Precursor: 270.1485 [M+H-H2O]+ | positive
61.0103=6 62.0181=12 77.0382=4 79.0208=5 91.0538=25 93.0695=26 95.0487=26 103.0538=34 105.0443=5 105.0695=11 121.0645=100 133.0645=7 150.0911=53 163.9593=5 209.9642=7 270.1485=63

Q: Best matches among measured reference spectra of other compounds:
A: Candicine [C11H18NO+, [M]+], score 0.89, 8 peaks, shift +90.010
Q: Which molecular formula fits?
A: C17H21NO3
Q: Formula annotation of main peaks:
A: 150.0911 C9H12NO+, 121.0645 C8H9O+, 103.0538 C8H7+, 95.0487 C6H7O+, 93.0695 C7H9+
Q: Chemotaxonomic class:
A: Phenethylamines
Q: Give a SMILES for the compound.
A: c1cc(O)ccc1C(O)C(C)NCCc1ccc(O)cc1
Q: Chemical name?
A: ritodrine
Q: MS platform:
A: Orbitrap ID-X
Q: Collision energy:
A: merged NCE 20/30/60
